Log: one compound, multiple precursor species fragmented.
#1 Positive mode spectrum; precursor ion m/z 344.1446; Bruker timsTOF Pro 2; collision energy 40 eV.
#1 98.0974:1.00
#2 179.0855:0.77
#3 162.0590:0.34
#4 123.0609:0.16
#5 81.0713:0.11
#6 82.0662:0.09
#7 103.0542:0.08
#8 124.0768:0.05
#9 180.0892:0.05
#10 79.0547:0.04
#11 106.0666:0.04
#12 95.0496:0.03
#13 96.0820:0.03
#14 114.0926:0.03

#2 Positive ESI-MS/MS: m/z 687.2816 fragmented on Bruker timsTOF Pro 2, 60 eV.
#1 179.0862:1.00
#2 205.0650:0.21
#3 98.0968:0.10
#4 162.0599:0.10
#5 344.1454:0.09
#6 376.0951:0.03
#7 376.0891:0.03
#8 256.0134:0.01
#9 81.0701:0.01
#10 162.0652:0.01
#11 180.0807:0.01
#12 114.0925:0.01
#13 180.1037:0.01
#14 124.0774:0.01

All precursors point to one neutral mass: 343.1373 from 344.1446 as [M+H]+; 343.1372 from 687.2816 as [2M+H]+.
- What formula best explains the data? C15H22FN3O3S
- What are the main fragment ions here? from the [M+H]+ precursor, 162.0590 C6H12NO2S+; 123.0609 C8H8F+; 98.0974 C6H12N+; 82.0662 C5H8N+; 81.0713 C6H9+
- What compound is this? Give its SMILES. O=C(NCCc1ccccc1F)N1CCC(CS(N)(=O)=O)CC1
